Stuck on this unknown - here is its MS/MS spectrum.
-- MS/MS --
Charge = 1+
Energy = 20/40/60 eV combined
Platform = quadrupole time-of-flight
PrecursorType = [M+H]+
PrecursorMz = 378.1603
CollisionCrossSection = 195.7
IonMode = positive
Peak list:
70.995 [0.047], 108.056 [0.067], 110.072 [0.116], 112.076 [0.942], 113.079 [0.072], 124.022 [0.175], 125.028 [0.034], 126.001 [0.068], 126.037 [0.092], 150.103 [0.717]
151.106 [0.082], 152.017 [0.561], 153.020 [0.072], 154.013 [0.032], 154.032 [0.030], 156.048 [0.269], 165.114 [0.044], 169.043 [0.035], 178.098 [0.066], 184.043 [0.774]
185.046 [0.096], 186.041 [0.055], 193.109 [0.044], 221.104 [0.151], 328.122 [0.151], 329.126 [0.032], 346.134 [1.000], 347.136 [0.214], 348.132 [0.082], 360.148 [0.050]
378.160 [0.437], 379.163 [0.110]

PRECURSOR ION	C17H24N5O3S+
FRAGMENTS	346.134 C16H20N5O2S+; 184.043 C8H10NO2S+; 156.048 C7H10NOS+; 152.017 C7H6NOS+; 150.103 C8H12N3+
NEUTRAL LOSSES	CH4O (methanol) to 346.134
FORMULA	C17H23N5O3S
RDBE	9
GROUPS	amide, lactam, methoxy, pyrazole, thiazole
NAME	2-(1-methoxyethyl)-4-methyl-N-[1-(1-methyl-1H-pyrazol-3-yl)-2-oxopiperidin-3-yl]-1,3-thiazole-5-carboxamide
SMILES	COC(C)c1nc(C)c(C(=O)NC2CCCN(c3ccn(C)n3)C2=O)s1
